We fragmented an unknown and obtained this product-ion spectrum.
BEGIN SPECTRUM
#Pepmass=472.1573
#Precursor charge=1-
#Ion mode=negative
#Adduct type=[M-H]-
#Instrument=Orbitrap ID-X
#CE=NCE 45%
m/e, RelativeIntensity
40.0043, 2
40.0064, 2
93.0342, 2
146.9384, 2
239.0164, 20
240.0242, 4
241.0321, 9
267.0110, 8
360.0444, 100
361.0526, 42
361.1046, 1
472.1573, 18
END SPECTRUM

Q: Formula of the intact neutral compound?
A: C28H27NO4S
Q: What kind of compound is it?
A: Carbonyl compounds
Q: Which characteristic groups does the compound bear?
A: ketone; phenol; tertiary amine; benzene ring; piperidine; thiophene
Q: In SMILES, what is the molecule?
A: c1cc(-c2sc3cc(O)ccc3c2C(=O)c2ccc(OCCN3CCCCC3)cc2)ccc1O
Q: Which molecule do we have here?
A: raloxifene
